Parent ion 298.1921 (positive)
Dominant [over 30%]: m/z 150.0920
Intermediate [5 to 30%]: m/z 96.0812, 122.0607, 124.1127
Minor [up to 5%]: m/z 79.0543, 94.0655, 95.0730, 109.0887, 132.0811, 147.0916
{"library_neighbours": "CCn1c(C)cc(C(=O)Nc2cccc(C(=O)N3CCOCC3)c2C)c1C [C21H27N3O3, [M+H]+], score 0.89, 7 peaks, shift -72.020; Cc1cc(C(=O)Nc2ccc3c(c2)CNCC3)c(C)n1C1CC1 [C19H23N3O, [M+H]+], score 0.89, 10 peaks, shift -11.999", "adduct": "[M+H]+", "neutral_mass": "297.1841", "candidate_formulas": "C18H23N3O (+2.4 ppm), C8H21F2N9O (+3.7 ppm), C8H24FN9S (-3.8 ppm), C12H25F2N3O3 (-5.3 ppm), C11H20FN9 (+7.6 ppm); 15 CHNOPSFCl formulas within 10 ppm", "formula": "C18H23N3O", "fragments": "150.0920 C9H12NO+; 124.1127 C8H14N+; 96.0812 C6H10N+", "smiles": "c1(C)cc(C(=O)Nc2ccc3c(c2)CNCC3)c(C)n1CC", "instrument": "Bruker timsTOF Pro 2", "collision_energy": "40 eV", "ccs": "183.8"}
